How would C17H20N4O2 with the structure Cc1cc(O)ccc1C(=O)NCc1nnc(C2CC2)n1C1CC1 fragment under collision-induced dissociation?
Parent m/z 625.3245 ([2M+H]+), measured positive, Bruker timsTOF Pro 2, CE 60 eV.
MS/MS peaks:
**dominant** 135.0446,162.1036,179.1298
**intermediate** 122.0732,313.1676
**minor** 107.0514
CCS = 244.8
